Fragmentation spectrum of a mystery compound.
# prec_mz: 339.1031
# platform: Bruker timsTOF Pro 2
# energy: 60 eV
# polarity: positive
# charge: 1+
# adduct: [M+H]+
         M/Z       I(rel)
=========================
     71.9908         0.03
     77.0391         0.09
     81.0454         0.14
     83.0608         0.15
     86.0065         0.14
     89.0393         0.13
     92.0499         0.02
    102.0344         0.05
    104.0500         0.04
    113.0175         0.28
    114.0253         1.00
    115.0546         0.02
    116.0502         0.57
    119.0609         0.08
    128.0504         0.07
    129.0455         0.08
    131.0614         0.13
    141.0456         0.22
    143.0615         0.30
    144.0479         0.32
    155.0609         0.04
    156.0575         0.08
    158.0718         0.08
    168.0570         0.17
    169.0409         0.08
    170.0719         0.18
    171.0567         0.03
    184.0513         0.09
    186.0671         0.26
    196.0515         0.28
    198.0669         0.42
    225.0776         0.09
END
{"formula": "C16H14N6OS", "smiles": "Cn1ccnc1SCc1nc2c(cnn2-c2ccccc2)c(=O)[nH]1"}
